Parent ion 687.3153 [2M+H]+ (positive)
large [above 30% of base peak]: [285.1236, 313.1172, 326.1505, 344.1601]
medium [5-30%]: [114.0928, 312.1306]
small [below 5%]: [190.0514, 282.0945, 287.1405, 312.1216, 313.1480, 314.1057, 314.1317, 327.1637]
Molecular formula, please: C18H21N3O4. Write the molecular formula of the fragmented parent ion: C36H43N6O8+. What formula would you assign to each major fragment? 344.1601 C18H22N3O4+; 326.1505 C18H20N3O3+; 313.1172 C17H17N2O4+; 285.1236 C16H17N2O3+; 114.0928 C6H12NO+. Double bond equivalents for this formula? 10. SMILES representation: CNC(=O)C1(COC)CCCN1C(=O)c1cc(=O)c2ccccc2[nH]1. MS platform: Bruker timsTOF Pro 2. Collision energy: 40 eV. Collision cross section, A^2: 248.6.
